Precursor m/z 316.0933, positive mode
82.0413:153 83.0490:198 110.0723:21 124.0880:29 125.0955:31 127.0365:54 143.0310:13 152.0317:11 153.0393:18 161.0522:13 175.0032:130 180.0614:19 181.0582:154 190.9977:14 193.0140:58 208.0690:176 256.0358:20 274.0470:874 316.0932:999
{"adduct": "[M+H]+", "formula": "C13H15F2N3O2S", "fragments": "274.0470 C10H10F2N3O2S+; 193.0140 C7H7F2O2S+; 175.0032 C7H5F2OS+", "neutral_losses": "C3H6 (propene) to 274.0470", "smiles": "Cc1cc(F)c(S(=O)(=O)Nc2ccn(C(C)C)n2)cc1F", "instrument": "Bruker timsTOF Pro 2", "collision_energy": "stepped 20/40/60 eV", "ccs": "166.7"}
